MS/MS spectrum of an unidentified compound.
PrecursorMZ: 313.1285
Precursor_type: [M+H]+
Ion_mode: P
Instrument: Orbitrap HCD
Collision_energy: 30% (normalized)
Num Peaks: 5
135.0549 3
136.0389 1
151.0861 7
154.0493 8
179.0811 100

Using [M+H]+, the arithmetic 313.1285 - 1.0073 gives 312.1212 Da for M.
My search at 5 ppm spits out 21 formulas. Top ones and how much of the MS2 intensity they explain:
C10H17N8O2P 0.0 ppm, 93%
C11H17ClN8O -0.5 ppm, 93%
C9H13FN10O2 +1.7 ppm, 93%
C16H16N4O3 -3.3 ppm, 100%
Top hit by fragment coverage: C16H16N4O3 [-3.3 ppm, RDBE 11]
Explaining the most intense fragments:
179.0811 C9H11N2O2+, loss of C7H6N2O
151.0861 C8H11N2O+, loss of C8H6N2O2
Pretty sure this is Cn1cccc(C(=O)NCCn2cc(-c3ccco3)cn2)c1=O - formula checks out as C16H16N4O3.
